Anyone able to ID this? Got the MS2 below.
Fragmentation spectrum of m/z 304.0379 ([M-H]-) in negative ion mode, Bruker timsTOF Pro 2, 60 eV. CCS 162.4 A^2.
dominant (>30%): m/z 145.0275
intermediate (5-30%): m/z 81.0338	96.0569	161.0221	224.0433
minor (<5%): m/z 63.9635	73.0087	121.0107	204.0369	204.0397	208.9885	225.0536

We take [M-H]-, so the intact neutral weighs 304.0379 + 1.0073 = 305.0452 Da.
Elemental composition C11H10F3N3O2S (+1.9 ppm, RDBE 7), picked from 64 formulas within 10 ppm.
Proposed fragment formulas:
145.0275 C7H4F3-, loss of C4H5N3O2S
96.0569 C4H6N3-, loss of C7H3F3O2S
Annotated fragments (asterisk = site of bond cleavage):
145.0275 *c1ccc(C(F)(F)F)cc1
96.0569 *Nc1ccn(C)n1
Annotation: c1(S(=O)(=O)Nc2ccn(C)n2)ccc(C(F)(F)F)cc1, C11H10F3N3O2S
